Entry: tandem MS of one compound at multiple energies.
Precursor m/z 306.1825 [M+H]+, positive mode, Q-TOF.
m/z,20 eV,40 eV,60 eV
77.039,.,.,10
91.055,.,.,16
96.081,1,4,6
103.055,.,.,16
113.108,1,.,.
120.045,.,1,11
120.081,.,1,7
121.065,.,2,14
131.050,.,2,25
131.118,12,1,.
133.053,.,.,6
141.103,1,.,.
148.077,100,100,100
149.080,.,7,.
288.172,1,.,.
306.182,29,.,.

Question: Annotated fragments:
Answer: 148.077 C9H10NO+; 131.118 C6H15N2O+; 131.050 C9H7O+; 121.065 C8H9O+; 120.045 C7H6NO+; 103.055 C8H7+; 91.055 C7H7+; 77.039 C6H5+
Question: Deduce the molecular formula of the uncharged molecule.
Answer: C16H23N3O3
Question: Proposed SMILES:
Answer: NCC1(O)CCN(C(=O)C2NCCOc3ccccc32)CC1
